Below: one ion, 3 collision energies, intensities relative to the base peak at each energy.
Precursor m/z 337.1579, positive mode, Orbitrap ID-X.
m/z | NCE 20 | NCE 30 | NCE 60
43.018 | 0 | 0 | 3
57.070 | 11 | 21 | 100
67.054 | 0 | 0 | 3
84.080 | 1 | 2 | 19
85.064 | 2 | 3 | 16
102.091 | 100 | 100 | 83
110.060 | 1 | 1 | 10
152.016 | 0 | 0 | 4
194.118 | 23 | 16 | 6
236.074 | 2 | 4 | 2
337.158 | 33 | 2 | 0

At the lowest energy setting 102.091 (C5H12NO+) is the base peak; at the highest, 57.070 (C4H9+) is.
ADDUCT	[M+H]+
FRAGMENTS	194.118 C11H16NO2+; 102.091 C5H12NO+; 85.064 C5H9O+; 84.080 C5H10N+; 57.070 C4H9+
FORMULA	C17H24N2O3S
SMILES	CC(C)(C)C(=O)NC(=S)Nc1ccc(OCC2CCCO2)cc1
